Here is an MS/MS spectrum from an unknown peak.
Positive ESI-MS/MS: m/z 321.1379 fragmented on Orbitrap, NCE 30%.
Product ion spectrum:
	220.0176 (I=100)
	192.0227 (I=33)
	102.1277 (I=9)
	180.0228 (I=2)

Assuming [M+H]+, what neutral mass results? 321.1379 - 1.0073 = 320.1306 Da.
23 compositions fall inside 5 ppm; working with C15H20N4O2S (-0.2 ppm; RDBE 8).
Explaining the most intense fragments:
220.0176 C9H6N3O2S+, loss of C6H15N
192.0227 C8H6N3OS+, loss of C7H15NO
102.1277 C6H16N+, loss of C9H5N3O2S
These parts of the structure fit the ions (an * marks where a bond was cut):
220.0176 *C(=O)CSc1nc(=O)n2ccccc2n1
192.0227 *CSc1nc(=O)n2ccccc2n1
102.1277 *N(C(C)C)C(C)C
We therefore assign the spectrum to CC(C)N(C(=O)CSc1nc(=O)n2ccccc2n1)C(C)C, a compound of formula C15H20N4O2S.
